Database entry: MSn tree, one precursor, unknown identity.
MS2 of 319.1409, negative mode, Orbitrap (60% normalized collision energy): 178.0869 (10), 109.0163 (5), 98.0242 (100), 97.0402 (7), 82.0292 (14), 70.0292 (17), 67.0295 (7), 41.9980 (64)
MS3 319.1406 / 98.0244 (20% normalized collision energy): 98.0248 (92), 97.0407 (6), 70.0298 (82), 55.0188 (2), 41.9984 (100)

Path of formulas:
C15H19N4O4-, minus C11H15N3O2 gives C4H4NO2-
ADDUCT	[M-H]-
FORMULA	C15H20N4O4
SMILES	O=C(O)Cn1cc(NC(=O)C2CC(=O)N(C3CCCC3)C2)cn1
